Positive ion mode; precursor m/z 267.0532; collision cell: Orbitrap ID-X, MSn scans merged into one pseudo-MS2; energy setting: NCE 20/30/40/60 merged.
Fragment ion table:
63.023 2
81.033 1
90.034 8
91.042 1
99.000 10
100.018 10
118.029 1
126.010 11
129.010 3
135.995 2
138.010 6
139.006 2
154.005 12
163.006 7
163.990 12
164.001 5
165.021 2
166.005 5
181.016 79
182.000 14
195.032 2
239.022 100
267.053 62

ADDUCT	[M+H]+
FORMULA	C12H11ClN2O3
GROUPS	ester; benzene ring; pyrimidine; aryl chloride
SMILES	c1cc(Cl)cc2ncn(CC(=O)OCC)c(=O)c12
NAME	ethyl 2-(7-chloro-4-oxo-3,4-dihydroquinazolin-3-yl)acetate
